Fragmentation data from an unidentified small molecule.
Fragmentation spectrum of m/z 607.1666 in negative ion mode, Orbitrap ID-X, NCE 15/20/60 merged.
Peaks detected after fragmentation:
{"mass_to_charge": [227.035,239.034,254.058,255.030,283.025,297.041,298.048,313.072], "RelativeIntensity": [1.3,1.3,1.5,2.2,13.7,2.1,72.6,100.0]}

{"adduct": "[M-H]-", "precursor_ion": "C28H31O15-", "formula": "C28H32O15", "rdbe": "13", "smiles": "COc1ccc(-c2coc3cc(OC4OC(COC5OCC(O)C(O)C5O)C(O)C(O)C4O)c(OC)c(O)c3c2=O)cc1", "name": "Kakkalide"}
